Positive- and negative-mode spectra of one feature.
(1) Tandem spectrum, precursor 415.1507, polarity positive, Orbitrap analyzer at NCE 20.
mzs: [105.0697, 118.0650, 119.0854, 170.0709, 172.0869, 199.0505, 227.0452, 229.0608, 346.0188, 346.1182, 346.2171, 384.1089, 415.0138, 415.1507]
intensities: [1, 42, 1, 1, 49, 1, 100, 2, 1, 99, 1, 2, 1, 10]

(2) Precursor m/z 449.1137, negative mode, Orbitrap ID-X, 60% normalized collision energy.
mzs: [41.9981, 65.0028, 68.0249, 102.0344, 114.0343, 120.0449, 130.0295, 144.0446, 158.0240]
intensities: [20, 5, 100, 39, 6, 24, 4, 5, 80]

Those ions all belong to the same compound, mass 414.1434 from 415.1507 as [M+H]+, 414.1443 from 449.1137 as [M+Cl]-.
{"formula": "C22H18N6O3", "fragments": "from the [M+H]+ precursor, 346.1182 C20H16N3O3+; 227.0452 C12H7N2O3+; 172.0869 C10H10N3+; 118.0650 C8H8N+", "smiles": "Cc1noc2nc(-c3ccco3)cc(C(=O)NCc3ccccc3Cn3cncn3)c12"}
